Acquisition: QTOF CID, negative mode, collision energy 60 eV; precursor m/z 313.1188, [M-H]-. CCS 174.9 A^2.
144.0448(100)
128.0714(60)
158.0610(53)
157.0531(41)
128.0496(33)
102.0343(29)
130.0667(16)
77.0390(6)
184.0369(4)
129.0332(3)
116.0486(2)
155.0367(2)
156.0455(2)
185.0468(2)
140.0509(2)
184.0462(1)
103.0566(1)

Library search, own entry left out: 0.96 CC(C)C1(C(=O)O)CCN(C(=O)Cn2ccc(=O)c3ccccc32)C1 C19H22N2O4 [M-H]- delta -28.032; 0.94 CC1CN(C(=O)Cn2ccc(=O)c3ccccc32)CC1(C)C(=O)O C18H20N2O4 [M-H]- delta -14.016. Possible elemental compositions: C17H18N2O4 (-1.8 ppm), C10H23FN4O2S2 (+4.6 ppm), C20H20ClF (+7.4 ppm); 49 CHNOPSFCl formulas within 10 ppm. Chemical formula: C17H18N2O4. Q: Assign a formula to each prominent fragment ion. 158.0610 C10H8NO-, 144.0448 C9H6NO-, 128.0714 C6H10NO2-. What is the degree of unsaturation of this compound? 10. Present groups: carboxylic acid; amide; benzene ring; pyridine; piperidine. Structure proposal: O=C(O)C1CCCN(C(=O)Cn2ccc(=O)c3ccccc32)C1. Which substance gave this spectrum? 1-[2-(4-oxo-1,4-dihydroquinolin-1-yl)acetyl]piperidine-3-carboxylic acid.
